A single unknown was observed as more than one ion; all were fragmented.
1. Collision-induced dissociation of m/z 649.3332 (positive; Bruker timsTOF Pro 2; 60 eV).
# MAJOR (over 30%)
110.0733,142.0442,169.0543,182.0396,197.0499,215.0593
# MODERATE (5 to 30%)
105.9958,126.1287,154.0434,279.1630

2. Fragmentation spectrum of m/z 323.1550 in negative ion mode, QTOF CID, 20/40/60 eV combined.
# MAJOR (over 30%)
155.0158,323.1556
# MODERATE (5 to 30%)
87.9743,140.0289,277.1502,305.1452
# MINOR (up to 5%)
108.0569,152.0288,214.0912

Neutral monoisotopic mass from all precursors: 324.1630 from 649.3332 as [2M+H]+; 324.1623 from 323.1550 as [M-H]-.
1. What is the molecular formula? C15H24N4O2S
2. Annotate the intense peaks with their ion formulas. from the [M-H]- precursor, 305.1452 C15H21N4OS-; 277.1502 C14H21N4S-; 155.0158 C7H7O2S-; 140.0289 C5H6N3S-; 108.0569 C5H6N3-
3. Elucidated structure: CC1CCCC(NC(=O)C[S+]([O-])c2n[nH]c(C3CC3)n2)C1C
